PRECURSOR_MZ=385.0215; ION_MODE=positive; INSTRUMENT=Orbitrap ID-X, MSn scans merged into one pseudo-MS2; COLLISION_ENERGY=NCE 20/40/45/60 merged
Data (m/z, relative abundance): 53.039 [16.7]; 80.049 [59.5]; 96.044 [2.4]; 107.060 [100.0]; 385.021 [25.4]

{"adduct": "[M+H]+", "neutral_mass": "384.0143", "formula": "C15H17BrN2O3S", "groups": "sulfonamide; benzene ring; pyridine; aryl bromide", "smiles": "CCCOc1cc(S(=O)(=O)NCc2ccncc2)ccc1Br", "name": "4-bromo-3-propoxy-N-(4-pyridinylmethyl)benzenesulfonamide"}
